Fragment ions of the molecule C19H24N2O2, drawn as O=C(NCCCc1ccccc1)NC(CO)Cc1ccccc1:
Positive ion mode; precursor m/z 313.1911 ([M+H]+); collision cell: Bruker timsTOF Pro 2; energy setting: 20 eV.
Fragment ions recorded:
+++, >30%: 152.107 [C9H14NO+],117.070 [C9H9+]
++, 5-30%: 91.055 [C7H7+]
+, <5%: 313.191 [C19H25N2O2+],134.097 [C9H12N+]
CCS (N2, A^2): 171.5
